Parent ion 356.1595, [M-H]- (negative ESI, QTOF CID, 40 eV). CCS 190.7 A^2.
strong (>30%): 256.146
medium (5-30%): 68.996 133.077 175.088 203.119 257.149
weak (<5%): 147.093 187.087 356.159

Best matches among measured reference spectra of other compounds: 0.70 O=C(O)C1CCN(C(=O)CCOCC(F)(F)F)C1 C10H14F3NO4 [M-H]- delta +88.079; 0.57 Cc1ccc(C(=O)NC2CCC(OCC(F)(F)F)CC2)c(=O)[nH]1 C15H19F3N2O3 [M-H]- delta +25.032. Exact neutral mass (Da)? 357.1664. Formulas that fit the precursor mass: C17H22F3N3O2 (+1.0 ppm), C10H25FN7O4P (-6.1 ppm), C14H31NO5S2 (+6.8 ppm), C20H19N7 (-9.6 ppm), C15H30F2NO2PS (-9.8 ppm); 53 CHNOPSFCl formulas within 10 ppm. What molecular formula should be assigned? C17H22F3N3O2. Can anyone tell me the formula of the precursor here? C17H21F3N3O2-. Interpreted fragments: 175.088 C10H11N2O-, 133.077 C8H9N2-, 68.996 CF3-. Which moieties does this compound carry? amide; pyridine; pyrrolidine; trifluoromethyl. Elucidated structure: CC1CN(c2ccccn2)CC1C(=O)NC1(C(F)(F)F)CCOCC1.
